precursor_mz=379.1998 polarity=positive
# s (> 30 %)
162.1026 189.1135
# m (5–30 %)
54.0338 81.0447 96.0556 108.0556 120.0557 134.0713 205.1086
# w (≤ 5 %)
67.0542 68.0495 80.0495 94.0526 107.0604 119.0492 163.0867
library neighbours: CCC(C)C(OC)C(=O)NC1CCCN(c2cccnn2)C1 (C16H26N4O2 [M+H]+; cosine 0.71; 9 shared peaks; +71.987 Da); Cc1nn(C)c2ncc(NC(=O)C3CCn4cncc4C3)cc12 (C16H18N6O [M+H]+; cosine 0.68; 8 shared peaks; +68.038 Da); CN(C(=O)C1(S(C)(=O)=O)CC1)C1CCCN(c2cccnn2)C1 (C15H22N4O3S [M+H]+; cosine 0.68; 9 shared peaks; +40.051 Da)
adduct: [M+H]+
candidate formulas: C13H27ClF4N6 (+0.9 ppm), C19H22N8O (+2.3 ppm), C15H27FN4O6 (+2.8 ppm); 31 CHNOPSFCl formulas within 5 ppm
formula: C19H22N8O
fragments: 189.1135 C10H13N4+; 162.1026 C9H12N3+; 134.0713 C7H8N3+
smiles: Cc1ccc(-c2nnn(CC(=O)NC3CCCN(c4cccnn4)C3)n2)cc1
instrument: Orbitrap ID-X, MSn scans merged into one pseudo-MS2
collision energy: NCE 15/20/30/40/60 merged
